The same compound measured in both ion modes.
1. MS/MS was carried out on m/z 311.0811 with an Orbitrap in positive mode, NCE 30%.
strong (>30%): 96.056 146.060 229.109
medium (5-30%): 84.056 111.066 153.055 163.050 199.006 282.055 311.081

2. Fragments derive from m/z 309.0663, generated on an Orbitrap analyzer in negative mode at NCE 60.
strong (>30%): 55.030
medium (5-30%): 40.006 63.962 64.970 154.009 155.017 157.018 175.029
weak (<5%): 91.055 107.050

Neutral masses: 310.0738 from 311.0811 as [M+H]+, 310.0736 from 309.0663 as [M-H]-.
Q: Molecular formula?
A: C12H14N4O4S
Q: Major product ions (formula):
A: from the [M+H]+ precursor, 199.006 C8H7O4S+; 111.066 C4H7N4+; 96.056 C4H6N3+; 84.056 C3H6N3+
Q: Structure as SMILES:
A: C(=O)(O)c1ccc(S(=O)(=O)NCc2nncn2C)cc1C
Q: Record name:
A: 2-methyl-4-{[(4-methyl-4H-1,2,4-triazol-3-yl)methyl]sulfamoyl}benzoic acid
